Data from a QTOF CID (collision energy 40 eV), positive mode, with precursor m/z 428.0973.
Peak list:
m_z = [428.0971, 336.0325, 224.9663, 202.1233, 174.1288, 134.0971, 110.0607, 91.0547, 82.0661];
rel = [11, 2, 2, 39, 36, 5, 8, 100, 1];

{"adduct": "[M+H]+", "formula": "C21H22BrN3O2", "smiles": "O=C1CN(C(=O)C2CCCN(Cc3ccccc3)C2)c2ccc(Br)cc2N1"}
